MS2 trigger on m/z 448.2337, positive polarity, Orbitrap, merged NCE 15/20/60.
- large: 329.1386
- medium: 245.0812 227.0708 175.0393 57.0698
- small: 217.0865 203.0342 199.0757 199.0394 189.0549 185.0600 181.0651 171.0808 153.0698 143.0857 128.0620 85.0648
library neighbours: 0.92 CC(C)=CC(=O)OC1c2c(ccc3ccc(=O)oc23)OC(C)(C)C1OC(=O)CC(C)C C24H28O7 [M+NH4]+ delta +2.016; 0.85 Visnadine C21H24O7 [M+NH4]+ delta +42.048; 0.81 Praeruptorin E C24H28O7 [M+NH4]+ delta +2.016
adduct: [M+NH4]+
formula: C24H30O7
class: Coumarins and derivatives / Pyranocoumarins
smiles: CC(C)CC(=O)OC1c2c(ccc3ccc(=O)oc23)OC(C)(C)C1OC(=O)CC(C)C
reported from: Glehnia littoralis
